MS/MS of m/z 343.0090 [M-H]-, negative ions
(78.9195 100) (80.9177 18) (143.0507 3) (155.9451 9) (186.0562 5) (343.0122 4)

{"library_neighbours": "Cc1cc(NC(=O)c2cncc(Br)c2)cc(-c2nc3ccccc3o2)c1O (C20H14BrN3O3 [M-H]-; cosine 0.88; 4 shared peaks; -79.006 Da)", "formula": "C16H13BrN2O2", "groups": "amide; benzene ring; pyridine; furan; aryl bromide", "smiles": "CC(NC(=O)c1ccncc1Br)c1cc2ccccc2o1", "name": "N-[(1R)-1-(1-benzofuran-2-yl)ethyl]-3-bromopyridine-4-carboxamide", "instrument": "Bruker timsTOF Pro 2", "collision_energy": "stepped 20/40/60 eV", "ccs": "173.2"}
